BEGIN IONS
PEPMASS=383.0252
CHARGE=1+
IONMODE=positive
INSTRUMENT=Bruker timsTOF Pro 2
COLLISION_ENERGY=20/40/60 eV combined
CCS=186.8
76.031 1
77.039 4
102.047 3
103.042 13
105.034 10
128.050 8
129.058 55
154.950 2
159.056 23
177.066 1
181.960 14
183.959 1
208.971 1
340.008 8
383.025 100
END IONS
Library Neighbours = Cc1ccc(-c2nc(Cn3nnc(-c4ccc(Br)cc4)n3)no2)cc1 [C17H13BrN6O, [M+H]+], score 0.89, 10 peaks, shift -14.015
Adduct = [M+H]+
Formula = C16H11BrN6O
Diagnostic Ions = 77.039 = phenyl
Name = 5-(4-bromophenyl)-2-[(5-phenyl-1,2,4-oxadiazol-3-yl)methyl]-2H-1,2,3,4-tetrazole
Smiles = Brc1ccc(-c2nnn(Cc3noc(-c4ccccc4)n3)n2)cc1
